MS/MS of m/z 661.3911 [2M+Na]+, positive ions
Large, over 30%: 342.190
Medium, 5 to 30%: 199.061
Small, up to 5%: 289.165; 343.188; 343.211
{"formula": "C16H25N5O2", "fragments": "342.190 C16H25N5NaO2+, 199.061 C10H7N4O+", "smiles": "COCCC1CCN(C(=O)Nc2cc(C)n(CCC#N)n2)CC1", "name": "N-[1-(2-cyanoethyl)-5-methyl-1H-pyrazol-3-yl]-4-(2-methoxyethyl)piperidine-1-carboxamide", "instrument": "Bruker timsTOF Pro 2", "collision_energy": "40 eV", "ccs": "262.4"}
